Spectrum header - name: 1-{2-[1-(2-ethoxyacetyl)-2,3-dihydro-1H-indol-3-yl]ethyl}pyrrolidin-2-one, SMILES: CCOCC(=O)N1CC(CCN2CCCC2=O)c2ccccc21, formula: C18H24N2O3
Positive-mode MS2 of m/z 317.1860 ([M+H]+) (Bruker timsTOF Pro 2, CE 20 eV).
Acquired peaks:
strong (>30%): 158.097 243.150 317.186
medium (5-30%): 132.081 214.123 231.150 299.176
weak (<5%): 271.145
